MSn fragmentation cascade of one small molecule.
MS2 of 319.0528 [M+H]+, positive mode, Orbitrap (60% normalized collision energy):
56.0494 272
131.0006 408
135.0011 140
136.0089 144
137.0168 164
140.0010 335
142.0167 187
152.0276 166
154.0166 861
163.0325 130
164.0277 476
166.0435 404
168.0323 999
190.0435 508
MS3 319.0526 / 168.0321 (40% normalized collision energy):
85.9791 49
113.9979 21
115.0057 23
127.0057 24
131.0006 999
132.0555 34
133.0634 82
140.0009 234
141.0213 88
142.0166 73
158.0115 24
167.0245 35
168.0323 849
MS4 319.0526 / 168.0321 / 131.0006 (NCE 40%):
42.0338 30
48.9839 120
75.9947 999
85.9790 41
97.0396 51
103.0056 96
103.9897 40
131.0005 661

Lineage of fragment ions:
C13H12ClN6S+, minus C6H5N3S gives C7H7ClN3+
- What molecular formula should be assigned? C13H11ClN6S
- Annotation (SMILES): c1nc(N2CC(Nc3ncc(Cl)cn3)C2)c2sccc2n1
